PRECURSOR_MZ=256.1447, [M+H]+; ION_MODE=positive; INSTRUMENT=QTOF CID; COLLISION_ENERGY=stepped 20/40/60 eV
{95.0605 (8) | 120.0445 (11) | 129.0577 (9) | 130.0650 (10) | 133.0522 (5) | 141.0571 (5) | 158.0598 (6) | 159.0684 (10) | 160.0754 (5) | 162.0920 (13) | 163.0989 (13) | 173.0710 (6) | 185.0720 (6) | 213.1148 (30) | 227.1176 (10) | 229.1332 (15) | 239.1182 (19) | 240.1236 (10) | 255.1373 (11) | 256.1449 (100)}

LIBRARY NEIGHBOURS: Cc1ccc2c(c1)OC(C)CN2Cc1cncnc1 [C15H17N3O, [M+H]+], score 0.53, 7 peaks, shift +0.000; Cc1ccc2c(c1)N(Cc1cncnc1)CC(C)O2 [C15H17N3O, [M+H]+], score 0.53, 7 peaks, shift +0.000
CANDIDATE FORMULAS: C15H17N3O (+1.0 ppm), C7H21N5O3S (+3.6 ppm), C10H23FNO3P (-9.9 ppm); 11 CHNOPSFCl formulas within 10 ppm
FORMULA: C15H17N3O
RDBE: 9
SMILES: CCC1CN(Cc2cncnc2)c2ccccc2O1
